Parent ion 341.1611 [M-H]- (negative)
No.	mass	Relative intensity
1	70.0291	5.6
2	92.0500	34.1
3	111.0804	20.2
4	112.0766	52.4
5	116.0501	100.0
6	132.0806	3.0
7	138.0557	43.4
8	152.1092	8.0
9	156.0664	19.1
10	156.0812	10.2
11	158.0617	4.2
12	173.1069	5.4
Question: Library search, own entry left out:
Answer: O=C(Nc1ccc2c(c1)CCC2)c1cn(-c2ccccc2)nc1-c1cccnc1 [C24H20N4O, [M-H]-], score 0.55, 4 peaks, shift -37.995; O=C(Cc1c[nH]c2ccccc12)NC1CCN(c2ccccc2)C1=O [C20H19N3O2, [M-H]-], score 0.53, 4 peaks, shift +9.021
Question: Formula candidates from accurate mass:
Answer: C18H22N4O3 (-2.4 ppm), C10H24ClFN8O2 (-3.2 ppm), C19H20F2N4 (+8.1 ppm), C13H22N6O5 (+9.4 ppm); 49 CHNOPSFCl formulas within 10 ppm
Question: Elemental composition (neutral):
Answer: C18H22N4O3
Question: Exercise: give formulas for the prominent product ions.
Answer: 138.0557 C7H8NO2-; 112.0766 C6H10NO-; 92.0500 C6H6N-
Question: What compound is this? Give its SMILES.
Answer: CC(C)(NC(=O)C1CCC(C(=O)O)C1)c1cn(-c2ccccc2)nn1
Question: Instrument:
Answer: Bruker timsTOF Pro 2
Question: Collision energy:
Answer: 60 eV
Question: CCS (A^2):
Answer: 193.6
